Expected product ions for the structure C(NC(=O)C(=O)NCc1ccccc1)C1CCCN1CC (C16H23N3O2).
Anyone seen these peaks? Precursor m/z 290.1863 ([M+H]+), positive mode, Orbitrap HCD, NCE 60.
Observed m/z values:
strong (>30%): 84.0805 [C5H10N+] 91.0540 [C7H7+] 98.0962 [C6H12N+] 112.1119 [C7H14N+] 127.0865 [C6H11N2O+] 155.1179 [C8H15N2O+]
medium (5-30%): 55.0540 [C4H7+] 56.0493 [C3H6N+] 58.0649 [C3H8N+] 67.0540 [C5H7+] 82.0649 [C5H8N+] 110.0963 [C7H12N+]
weak (<5%): 42.0337 [C2H4N+] 65.0383 [C5H5+] 70.0649 [C4H8N+] 79.0540 [C6H7+] 99.0915 [C5H11N2+] 121.0284 [C7H5O2+] 153.1022 [C8H13N2O+] 163.0757
